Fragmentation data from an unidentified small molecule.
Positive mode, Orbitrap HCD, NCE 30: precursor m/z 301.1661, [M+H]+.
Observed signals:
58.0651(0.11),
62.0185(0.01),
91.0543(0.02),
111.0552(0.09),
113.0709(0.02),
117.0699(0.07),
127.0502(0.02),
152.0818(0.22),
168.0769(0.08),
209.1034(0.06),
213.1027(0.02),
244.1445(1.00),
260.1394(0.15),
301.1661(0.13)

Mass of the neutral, [M+H]+ basis: 301.1661 - 1.0073 = 300.1588 Da
For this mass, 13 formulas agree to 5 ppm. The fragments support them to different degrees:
C8H22ClFN8O -0.3 ppm, 80%
C16H20N4O2 +0.7 ppm, 99%
C13H21FN4O3 -3.1 ppm, 37%
C11H21ClN8 +3.5 ppm, 65%
C11H20F4N4O +5.0 ppm, 60%
Highest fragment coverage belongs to C16H20N4O2, which deviates by +0.7 ppm and has RDBE 9.
Assigned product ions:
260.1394 C14H18N3O2+, loss of acetonitrile (C2H3N)
244.1445 C14H18N3O+, loss of C2H3NO
168.0769 C7H10N3O2+, loss of C9H11N
152.0818 C7H10N3O+, loss of C9H11NO
117.0699 C9H9+, loss of C7H12N4O2
111.0552 C5H7N2O+, loss of C11H14N2O
58.0651 C3H8N+, loss of C13H13N3O2
Everything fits Cc1nonc1C(=O)N1CCN(C)C(Cc2ccccc2)C1, a C16H20N4O2 molecule.
